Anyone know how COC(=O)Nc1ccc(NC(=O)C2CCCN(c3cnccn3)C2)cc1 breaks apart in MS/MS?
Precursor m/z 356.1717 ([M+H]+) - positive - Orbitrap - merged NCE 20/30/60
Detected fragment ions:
n,peak_mz,INTENSITY
1,190.0975,100
2,162.1026,75
3,134.0713,27
4,108.0556,25
5,356.1713,18
6,97.0396,6
7,67.0542,6
8,122.0713,4
9,81.0447,3
10,94.0651,3
11,107.0604,3
12,295.1567,3
